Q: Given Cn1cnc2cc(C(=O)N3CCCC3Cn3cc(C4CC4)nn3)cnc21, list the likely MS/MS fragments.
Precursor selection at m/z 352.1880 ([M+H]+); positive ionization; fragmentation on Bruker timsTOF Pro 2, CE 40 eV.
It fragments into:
MAJOR, 30-100%: [160.051,243.125]
MODERATE, 5-30%: [132.056]
